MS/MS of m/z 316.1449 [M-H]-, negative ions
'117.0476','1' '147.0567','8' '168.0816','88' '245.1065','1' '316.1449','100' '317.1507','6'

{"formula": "C20H19N3O", "fragments": "168.0816 C12H10N-; 147.0567 C8H7N2O-", "groups": "amide, benzene ring, imidazole", "smiles": "O=C(Nc1ccc(-c2ccccc2)cc1)C1CCn2ccnc2C1", "instrument": "Bruker timsTOF Pro 2", "collision_energy": "stepped 20/40/60 eV", "ccs": "196.7"}
